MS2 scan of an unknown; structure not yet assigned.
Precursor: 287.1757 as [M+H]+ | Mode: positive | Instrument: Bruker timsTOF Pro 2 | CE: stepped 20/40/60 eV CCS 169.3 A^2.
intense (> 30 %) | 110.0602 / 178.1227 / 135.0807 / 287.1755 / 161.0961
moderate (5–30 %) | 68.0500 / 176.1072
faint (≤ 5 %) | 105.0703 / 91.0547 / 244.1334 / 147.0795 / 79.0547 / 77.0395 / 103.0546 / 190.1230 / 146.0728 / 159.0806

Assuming [M+H]+, what neutral mass results? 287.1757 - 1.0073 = 286.1684 Da.
The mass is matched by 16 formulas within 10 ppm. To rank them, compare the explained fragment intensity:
C17H22N2O2 +1.0 ppm, 86%
C10H19FN8O +6.4 ppm, 86%
C14H23FN2O3 -3.0 ppm, 69%
C8H24FN6O2P +0.6 ppm, 55%
Tie-break: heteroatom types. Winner C17H22N2O2 (+1.0 ppm, RDBE 8); runner-up C10H19FN8O needs more element kinds.
Explaining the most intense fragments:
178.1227 C11H16NO+, loss of C6H7NO
176.1072 C11H14NO+, loss of C6H9NO
161.0961 C11H13O+, loss of C6H10N2O
135.0807 C9H11O+, loss of C8H12N2O
110.0602 C6H8NO+, loss of C11H15NO
105.0703 C8H9+, loss of C9H14N2O2
91.0547 C7H7+, loss of C10H16N2O2; benzyl/tropylium
68.0500 C4H6N+, loss of C13H17NO2
Compound: 2-[(3,5-dimethyl-1,2-oxazol-4-yl)methyl]-7-methoxy-2,3,4,5-tetrahydro-1H-2-benzazepine. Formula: C17H22N2O2. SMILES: COc1ccc2c(c1)CCCN(Cc1c(C)noc1C)C2.
